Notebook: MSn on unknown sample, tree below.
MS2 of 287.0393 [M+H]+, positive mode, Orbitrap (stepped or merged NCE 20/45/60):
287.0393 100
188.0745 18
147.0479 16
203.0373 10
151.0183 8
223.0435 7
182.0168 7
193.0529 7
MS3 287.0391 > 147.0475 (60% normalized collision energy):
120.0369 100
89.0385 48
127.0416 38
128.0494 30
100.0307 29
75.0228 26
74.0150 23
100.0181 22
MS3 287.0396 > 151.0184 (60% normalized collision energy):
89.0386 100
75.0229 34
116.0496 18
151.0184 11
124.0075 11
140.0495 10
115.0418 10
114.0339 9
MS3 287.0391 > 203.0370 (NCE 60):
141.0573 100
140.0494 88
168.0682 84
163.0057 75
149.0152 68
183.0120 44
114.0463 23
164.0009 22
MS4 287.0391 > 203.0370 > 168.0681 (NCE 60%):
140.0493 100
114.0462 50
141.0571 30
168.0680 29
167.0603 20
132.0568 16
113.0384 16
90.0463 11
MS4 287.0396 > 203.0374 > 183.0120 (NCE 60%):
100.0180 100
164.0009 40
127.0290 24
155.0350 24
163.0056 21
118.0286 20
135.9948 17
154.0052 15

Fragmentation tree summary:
C12H10ClF2N2O2+ -(CH2F2O2)-> C11H8ClN2+ -(Cl)-> C11H8N2+
Based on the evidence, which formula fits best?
C12H9ClF2N2O2
Structure, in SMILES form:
c1(C(=O)O)c(C)nn(-c2ccccc2Cl)c1C(F)F
